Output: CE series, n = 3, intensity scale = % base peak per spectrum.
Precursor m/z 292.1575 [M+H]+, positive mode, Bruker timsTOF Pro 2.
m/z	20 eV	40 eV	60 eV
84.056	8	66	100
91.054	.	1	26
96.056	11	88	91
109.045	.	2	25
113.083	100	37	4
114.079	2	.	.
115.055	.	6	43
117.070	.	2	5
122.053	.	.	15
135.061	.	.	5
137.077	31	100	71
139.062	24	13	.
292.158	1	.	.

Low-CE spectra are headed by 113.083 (C4H9N4+); high-CE spectra are headed by 84.056 (C3H6N3+).
Q: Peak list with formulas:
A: 139.062 C5H7N4O+; 137.077 C9H10F+; 122.053 C8H7F+; 115.055 C9H7+; 113.083 C4H9N4+; 109.045 C7H6F+; 96.056 C4H6N3+; 91.054 C7H7+
Q: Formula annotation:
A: C14H18FN5O
Q: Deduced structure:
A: Cc1cc(CNC(=O)NCc2ncnn2C)cc(C)c1F
